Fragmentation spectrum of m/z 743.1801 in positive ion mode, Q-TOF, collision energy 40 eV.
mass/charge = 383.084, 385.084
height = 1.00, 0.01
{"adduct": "[2M+Na]+", "neutral_mass": "360.0944", "formula": "C18H17FN2O3S"}
